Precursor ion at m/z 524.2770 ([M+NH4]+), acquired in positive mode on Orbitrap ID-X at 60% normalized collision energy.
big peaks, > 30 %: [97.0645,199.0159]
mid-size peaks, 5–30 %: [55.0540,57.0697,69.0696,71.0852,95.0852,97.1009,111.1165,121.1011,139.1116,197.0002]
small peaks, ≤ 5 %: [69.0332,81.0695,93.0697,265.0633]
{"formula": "C28H39ClO6", "groups": "ester; ketone; aldehyde; phenol; benzene ring; aryl chloride", "smiles": "CC(=CCc1c(O)c(Cl)c(C)c(C=O)c1O)C(CC1(C)C(C)CCC(=O)C1C)OC(=O)CC(C)C", "name": "Cylindrol A4", "reported_from": "Thelonectria lucida"}
